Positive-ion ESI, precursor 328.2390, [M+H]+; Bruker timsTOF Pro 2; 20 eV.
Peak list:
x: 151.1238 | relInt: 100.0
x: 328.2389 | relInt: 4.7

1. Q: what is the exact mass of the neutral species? 327.2311
2. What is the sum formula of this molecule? C20H29N3O
3. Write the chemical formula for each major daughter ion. 151.1238 C9H15N2+
4. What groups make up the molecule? methoxy, tertiary amine, benzene ring, pyrazole
5. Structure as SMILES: c1ccc2c(c1OC)CCN(Cc1cn(C)nc1C(C)(C)C)CC2
